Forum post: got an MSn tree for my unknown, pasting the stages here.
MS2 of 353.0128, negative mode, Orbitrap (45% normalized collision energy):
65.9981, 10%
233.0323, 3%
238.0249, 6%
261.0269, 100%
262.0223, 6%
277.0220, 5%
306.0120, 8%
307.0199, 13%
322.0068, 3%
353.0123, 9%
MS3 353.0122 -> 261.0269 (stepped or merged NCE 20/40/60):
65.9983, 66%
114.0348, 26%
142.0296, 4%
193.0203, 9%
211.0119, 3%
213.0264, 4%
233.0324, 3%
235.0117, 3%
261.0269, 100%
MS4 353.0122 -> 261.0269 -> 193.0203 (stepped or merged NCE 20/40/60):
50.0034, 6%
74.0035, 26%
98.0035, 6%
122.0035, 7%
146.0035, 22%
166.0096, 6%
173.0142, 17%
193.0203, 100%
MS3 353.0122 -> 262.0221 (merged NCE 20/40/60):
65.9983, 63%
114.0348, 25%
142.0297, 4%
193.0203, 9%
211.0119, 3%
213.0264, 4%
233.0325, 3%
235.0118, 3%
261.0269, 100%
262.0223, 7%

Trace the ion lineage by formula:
C13H4F3N4O5- -(N2O4)-> C13H4F3N2O-
C13H4F3N4O5- -(CHNO4)-> C12H3F3N3O-
1. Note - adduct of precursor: [M-H]-
2. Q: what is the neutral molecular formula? C13H5F3N4O5
3. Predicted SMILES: N#Cc1c(C(F)(F)F)c([N+](=O)[O-])c(-c2cccc([N+](=O)[O-])c2)[nH]c1=O
4. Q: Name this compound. SynuClean-D
